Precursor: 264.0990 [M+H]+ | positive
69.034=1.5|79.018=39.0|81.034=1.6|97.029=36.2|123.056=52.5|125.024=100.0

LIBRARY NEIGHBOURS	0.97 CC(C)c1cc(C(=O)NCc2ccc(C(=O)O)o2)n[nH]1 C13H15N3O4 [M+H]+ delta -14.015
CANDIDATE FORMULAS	C7H16F3N3O2S (+0.7 ppm), C15H12F3N (-1.8 ppm), C12H13N3O4 (+4.2 ppm), C7H14ClN7O2 (+7.5 ppm), C13H14FN3S (+9.4 ppm); 21 CHNOPSFCl formulas within 10 ppm
FORMULA	C12H13N3O4
FRAGMENTS	125.024 C6H5O3+, 123.056 C6H7N2O+, 79.018 C5H3O+
GROUPS	carboxylic acid; amide; furan; pyrazole
SMILES	CCc1cc(C(=O)NCc2ccc(C(=O)O)o2)n[nH]1
NAME	5-{[(5-ethyl-1H-pyrazol-3-yl)formamido]methyl}furan-2-carboxylic acid
INSTRUMENT	Bruker timsTOF Pro 2
COLLISION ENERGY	40 eV
